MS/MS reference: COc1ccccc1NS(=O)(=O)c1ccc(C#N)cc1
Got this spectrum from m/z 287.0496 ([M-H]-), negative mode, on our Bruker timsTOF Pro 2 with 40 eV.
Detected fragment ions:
m/e: 207.0568; 102.0354; 118.0304; 165.9967; 179.0615; 206.0478; 107.0379; 181.0529; 191.0615
I(rel): 100; 53; 41; 29; 9; 3; 3; 2; 2
Collision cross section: 161.9
